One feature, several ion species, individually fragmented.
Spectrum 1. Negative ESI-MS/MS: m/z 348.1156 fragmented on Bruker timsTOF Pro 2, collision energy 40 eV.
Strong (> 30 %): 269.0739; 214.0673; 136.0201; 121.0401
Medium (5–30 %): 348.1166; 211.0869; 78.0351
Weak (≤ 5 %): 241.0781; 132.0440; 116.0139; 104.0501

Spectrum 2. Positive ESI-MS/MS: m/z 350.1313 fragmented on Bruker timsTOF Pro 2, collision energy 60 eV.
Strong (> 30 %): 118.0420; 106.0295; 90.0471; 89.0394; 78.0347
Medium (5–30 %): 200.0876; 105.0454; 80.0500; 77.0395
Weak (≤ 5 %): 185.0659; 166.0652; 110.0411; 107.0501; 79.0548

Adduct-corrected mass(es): 349.1229 from 348.1156 as [M-H]-, 349.1240 from 350.1313 as [M+H]+.
What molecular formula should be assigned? C20H16FN3O2
What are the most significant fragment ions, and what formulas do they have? from the [M+H]+ precursor, 200.0876 C13H11FN+; 185.0659 C12H8FN+; 166.0652 C12H8N+; 110.0411 C6H5FN+; 80.0500 C5H6N+
Write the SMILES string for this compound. O=C(NCc1ccc(C(=O)Nc2ccc(F)cc2)cc1)c1ccncc1
